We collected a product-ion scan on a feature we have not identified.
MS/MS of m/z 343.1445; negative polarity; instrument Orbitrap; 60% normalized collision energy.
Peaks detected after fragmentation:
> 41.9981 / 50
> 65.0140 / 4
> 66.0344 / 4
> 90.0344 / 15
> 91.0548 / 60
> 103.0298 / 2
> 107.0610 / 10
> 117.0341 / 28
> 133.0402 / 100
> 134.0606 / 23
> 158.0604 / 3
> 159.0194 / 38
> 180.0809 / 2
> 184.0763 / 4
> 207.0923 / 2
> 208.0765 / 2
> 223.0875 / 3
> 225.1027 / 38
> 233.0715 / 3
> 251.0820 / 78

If [M-H]- is correct, the neutral compound is 343.1445 + 1.0073 = 344.1518 Da.
Formula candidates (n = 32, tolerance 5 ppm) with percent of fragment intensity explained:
C12H18F2N8O2 -0.9 ppm, 100%
C22H20N2O2 -2.0 ppm, 100%
C13H22FN6O2P -2.4 ppm, 100%
C14H22ClFN6O -2.9 ppm, 99%
Fragment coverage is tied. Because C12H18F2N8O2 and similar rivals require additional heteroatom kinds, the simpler C22H20N2O2 is chosen (-2.0 ppm; RDBE 14).
Product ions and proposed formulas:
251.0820 C15H11N2O2-, loss of toluene (C7H8)
225.1027 C14H13N2O-, loss of C8H6O
133.0402 C7H5N2O-, loss of C15H14O
91.0548 C7H7-, loss of C15H12N2O2
41.9981 CNO-, loss of C21H19NO; cyanate
Our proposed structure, Cc1ccccc1C(=O)Nc1cccc(NC(=O)Cc2ccccc2)c1, matches the formula C22H20N2O2.
